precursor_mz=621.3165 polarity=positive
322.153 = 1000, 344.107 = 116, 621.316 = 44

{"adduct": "[2M+Na]+", "formula": "C17H21N3O2", "fragments": "322.153 C17H21N3NaO2+", "instrument": "Bruker timsTOF Pro 2", "collision_energy": "20 eV", "ccs": "249.7"}
